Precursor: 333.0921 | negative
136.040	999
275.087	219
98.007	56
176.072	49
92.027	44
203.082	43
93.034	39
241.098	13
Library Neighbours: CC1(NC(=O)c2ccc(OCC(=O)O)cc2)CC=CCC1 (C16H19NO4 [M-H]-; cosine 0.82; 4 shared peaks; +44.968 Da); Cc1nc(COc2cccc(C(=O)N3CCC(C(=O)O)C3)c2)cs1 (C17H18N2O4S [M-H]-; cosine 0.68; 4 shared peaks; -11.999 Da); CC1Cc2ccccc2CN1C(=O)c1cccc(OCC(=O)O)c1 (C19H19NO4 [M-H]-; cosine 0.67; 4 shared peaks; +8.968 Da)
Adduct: [M-H]-
Formula: C16H18N2O4S
Smiles: Cc1cnc(C(C)(C)NC(=O)c2cccc(OCC(=O)O)c2)s1
Instrument: Bruker timsTOF Pro 2
Collision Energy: 40 eV
Ccs: 179.9
